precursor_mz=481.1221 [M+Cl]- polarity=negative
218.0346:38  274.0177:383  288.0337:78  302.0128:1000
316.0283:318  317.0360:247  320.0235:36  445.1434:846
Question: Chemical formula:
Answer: C22H24ClFN4O3
Question: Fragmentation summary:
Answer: 445.1434 C22H23ClFN4O3-
Question: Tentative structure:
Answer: COc1cc2ncnc(Nc3ccc(F)c(Cl)c3)c2cc1OCCCN1CCOCC1
Question: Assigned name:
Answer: Gefitinib
Question: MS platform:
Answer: Orbitrap ID-X
Question: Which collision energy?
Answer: merged NCE 15/20/60
